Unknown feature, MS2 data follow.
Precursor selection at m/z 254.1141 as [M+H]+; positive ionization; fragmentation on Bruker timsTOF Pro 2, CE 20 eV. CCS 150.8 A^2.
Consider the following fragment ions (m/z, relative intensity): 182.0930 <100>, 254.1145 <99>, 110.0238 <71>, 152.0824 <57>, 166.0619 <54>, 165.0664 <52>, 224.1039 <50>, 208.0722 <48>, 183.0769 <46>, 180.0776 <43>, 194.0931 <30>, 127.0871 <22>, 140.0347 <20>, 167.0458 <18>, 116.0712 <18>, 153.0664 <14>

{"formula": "C11H15N3O4", "groups": "amide; methoxy", "smiles": "COCc1nocc1C(=O)NC1CN(C(C)=O)C1"}
